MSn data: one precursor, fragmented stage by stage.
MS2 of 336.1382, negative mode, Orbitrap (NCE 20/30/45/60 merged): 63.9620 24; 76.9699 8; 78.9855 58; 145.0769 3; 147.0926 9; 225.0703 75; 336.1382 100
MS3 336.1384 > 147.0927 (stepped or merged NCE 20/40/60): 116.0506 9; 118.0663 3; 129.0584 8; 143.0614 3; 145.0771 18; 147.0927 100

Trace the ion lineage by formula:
C16H22N3O3S- -(C7H11NO3S)-> C9H11N2-
Name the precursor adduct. [M-H]-. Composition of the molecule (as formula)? C16H23N3O3S. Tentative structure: CS(=O)(=O)Nc1cccc2c1CCN(C(=O)NCC1CCC1)C2.
